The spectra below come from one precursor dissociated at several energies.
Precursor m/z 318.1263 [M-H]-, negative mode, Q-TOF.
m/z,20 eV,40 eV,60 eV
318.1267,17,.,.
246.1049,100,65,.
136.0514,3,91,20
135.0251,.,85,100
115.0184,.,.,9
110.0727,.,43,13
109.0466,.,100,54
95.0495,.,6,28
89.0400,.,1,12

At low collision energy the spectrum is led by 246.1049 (C13H13FN3O-); at high energy, 135.0251 (C8H4FO-) takes over.
- Assigned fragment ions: 246.1049 C13H13FN3O-, 136.0514 C6H6N3O-, 135.0251 C8H4FO-, 110.0727 C5H8N3-, 109.0466 C7H6F-, 89.0400 C7H5-
- Which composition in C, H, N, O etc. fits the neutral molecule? C16H18FN3O3
- Enter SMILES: Cc1nn(CCC(=O)O)c(C)c1NC(=O)Cc1cccc(F)c1
